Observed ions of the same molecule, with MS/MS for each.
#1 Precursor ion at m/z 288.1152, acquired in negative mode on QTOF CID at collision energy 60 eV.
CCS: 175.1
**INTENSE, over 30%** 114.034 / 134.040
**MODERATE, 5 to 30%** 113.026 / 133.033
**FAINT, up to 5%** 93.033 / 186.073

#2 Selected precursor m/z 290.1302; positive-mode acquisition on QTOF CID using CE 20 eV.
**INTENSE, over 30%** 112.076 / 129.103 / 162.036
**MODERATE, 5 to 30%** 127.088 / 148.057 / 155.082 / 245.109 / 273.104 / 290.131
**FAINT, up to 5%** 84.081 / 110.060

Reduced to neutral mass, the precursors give 289.1225 from 288.1152 as [M-H]-, 289.1229 from 290.1302 as [M+H]+.
Q: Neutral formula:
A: C15H16FN3O2
Q: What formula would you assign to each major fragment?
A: from the [M+H]+ precursor, 273.104 C15H14FN2O2+, 162.036 C9H5FNO+, 155.082 C7H11N2O2+, 129.103 C6H13N2O+, 112.076 C6H10NO+
Q: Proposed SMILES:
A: NC(=O)C1CCN(C(=O)c2cc3c(F)cccc3[nH]2)CC1
